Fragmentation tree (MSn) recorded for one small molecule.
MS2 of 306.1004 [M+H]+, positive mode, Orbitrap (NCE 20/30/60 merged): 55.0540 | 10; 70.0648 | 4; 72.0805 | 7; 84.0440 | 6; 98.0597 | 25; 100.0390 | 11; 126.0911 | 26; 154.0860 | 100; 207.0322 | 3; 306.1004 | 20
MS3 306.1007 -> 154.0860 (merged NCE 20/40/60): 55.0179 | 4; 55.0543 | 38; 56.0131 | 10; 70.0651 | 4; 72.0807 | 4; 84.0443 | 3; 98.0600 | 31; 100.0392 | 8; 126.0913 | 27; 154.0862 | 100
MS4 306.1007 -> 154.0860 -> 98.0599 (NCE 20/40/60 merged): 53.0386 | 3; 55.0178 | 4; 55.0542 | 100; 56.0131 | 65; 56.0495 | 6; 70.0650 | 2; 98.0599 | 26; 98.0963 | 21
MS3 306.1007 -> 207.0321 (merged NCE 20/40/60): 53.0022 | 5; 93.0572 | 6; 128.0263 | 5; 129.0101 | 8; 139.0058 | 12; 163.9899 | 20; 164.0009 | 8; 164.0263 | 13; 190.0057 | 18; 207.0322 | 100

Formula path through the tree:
C15H17ClN3O2+ -(C5H9NO)-> C10H8ClN2O+
Question: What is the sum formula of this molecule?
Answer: C15H16ClN3O2
Question: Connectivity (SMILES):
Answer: O=C(CCc1nc(-c2ccc(Cl)cc2)no1)N1CCCC1
Question: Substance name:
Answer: 3-(4-chlorophenyl)-5-[3-oxo-3-(1-pyrrolidinyl)propyl]-1,2,4-oxadiazole
